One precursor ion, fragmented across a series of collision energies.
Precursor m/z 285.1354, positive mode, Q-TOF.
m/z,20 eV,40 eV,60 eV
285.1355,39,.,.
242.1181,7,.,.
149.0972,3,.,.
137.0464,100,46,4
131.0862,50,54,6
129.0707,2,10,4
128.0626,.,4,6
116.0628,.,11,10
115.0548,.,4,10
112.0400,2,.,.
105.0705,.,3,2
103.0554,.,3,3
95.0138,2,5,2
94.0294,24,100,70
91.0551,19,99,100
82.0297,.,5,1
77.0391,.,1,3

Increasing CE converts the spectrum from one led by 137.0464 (C5H5N4O+) to one led by 91.0551 (C7H7+).
Question: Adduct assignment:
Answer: [M+H]+
Question: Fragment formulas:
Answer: 137.0464 C5H5N4O+; 131.0862 C10H11+; 116.0628 C9H8+; 115.0548 C9H7+; 91.0551 C7H7+
Question: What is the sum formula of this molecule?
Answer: C15H16N4O2
Question: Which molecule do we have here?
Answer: 1-[5-(furan-2-yl)-2H-1,2,3,4-tetrazol-2-yl]-4-phenylbutan-2-ol
Question: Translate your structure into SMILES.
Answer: OC(CCc1ccccc1)Cn1nnc(-c2ccco2)n1
